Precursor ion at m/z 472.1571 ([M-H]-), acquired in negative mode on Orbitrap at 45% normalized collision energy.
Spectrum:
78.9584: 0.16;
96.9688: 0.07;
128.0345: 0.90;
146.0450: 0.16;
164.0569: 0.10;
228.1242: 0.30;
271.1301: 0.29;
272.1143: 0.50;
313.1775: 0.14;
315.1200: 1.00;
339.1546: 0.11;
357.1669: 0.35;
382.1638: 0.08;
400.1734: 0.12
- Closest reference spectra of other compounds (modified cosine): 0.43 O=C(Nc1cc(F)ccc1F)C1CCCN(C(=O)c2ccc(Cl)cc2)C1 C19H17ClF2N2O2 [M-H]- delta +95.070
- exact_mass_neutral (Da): 473.1659
- What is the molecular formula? C20H23N7O7
- Assigned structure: Nc1nc(=O)c2c([nH]1)NCC(CNc1ccc(C(=O)NC(CCC(=O)O)C(=O)O)cc1)N2C=O
- Structure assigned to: Calcium levofolinate
- Source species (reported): Homo sapiens
